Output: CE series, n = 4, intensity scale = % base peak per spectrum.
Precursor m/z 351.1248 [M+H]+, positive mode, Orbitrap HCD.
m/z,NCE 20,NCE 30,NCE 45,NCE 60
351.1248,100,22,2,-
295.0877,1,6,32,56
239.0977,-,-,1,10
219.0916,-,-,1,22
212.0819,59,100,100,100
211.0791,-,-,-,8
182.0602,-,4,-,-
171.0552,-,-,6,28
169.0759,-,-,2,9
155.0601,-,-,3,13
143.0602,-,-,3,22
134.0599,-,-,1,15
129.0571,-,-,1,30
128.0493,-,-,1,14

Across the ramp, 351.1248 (C19H16FN4O2+) is the base peak at the low end and 212.0819 (C12H10N3O+) at the high end.
Assigned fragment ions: 219.0916 C15H11N2+, 212.0819 C12H10N3O+, 171.0552 C10H7N2O+, 155.0601 C10H7N2+, 143.0602 C9H7N2+, 134.0599 C8H8NO+, 128.0493 C9H6N+
So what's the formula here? C19H15FN4O2
Compound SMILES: c1cc2ccn(CC(=O)Nc3ccccc3F)c2cc1-c1nnc(C)o1
